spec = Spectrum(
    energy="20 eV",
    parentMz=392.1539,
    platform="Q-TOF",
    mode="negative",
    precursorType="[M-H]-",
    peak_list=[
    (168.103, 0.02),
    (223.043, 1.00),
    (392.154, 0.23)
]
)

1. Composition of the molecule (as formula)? C20H27NO5S
2. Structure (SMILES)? O=C(O)C1CC2CCCCC2N1C(=O)CS(=O)(=O)CCCc1ccccc1
3. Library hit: 1-[2-(3-phenylpropanesulfonyl)acetyl]-octahydro-1H-indole-2-carboxylic acid
